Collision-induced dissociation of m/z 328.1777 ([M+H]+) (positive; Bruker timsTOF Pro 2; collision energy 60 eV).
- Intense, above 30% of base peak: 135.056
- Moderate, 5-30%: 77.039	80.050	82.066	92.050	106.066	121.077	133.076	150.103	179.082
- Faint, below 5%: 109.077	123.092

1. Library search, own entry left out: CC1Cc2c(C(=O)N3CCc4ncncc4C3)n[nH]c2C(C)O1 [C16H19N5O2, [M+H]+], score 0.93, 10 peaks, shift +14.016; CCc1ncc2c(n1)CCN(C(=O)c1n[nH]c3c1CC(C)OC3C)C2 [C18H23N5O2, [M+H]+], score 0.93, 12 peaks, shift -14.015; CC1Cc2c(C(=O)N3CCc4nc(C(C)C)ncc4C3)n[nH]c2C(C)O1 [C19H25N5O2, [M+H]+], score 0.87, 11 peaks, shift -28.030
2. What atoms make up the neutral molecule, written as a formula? C17H21N5O2
3. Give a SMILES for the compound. Cc1ncc2c(n1)CCN(C(=O)c1n[nH]c3c1CC(C)OC3C)C2
